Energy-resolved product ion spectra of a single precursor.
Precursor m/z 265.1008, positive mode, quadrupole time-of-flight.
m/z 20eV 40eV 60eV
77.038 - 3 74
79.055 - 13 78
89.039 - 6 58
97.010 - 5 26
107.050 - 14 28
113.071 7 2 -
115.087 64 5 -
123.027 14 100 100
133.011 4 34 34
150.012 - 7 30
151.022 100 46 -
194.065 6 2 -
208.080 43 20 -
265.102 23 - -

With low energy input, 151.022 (C8H7OS+) is the prominent product ion; with high energy input, 123.027 (C7H7S+) is.
{"adduct": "[M+H]+", "formula": "C13H16N2O2S", "smiles": "CN1CCN(C(=O)C2CC2c2ccsc2)CC1=O"}
